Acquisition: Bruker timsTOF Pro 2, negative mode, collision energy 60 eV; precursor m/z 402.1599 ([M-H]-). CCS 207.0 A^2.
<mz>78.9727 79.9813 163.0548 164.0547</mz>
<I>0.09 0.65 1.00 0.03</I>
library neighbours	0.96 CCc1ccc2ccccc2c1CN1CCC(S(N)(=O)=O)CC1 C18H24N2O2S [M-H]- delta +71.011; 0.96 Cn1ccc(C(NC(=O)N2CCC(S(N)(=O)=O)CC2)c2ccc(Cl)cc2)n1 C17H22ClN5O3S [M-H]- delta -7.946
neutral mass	403.1678
formula	C19H25N5O3S
fragments	163.0548 C5H11N2O2S-, 79.9813 H2NO2S-, 78.9727 HNO2S-
smiles	Cc1c(C2CC2)nn(-c2ccccc2)c1NC(=O)N1CCC(S(N)(=O)=O)CC1
